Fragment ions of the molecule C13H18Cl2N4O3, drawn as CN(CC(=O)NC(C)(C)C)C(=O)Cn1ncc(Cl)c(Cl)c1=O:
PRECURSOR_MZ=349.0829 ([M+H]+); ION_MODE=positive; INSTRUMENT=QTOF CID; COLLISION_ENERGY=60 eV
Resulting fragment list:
# Ion m/z | Abundance
84.984 | 5
94.945 | 4
106.945 | 12
122.940 | 4
149.951 | 31
176.962 | 100
